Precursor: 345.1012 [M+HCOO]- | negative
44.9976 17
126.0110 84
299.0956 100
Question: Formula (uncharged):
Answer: C17H17ClN2O
Question: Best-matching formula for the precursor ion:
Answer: C18H18ClN2O3-
Question: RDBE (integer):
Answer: 10
Question: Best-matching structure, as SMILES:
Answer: O=C(Nc1ccc(Cl)cc1)NC1CCCc2ccccc21
Question: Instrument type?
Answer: Orbitrap ID-X
Question: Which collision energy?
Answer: NCE 20
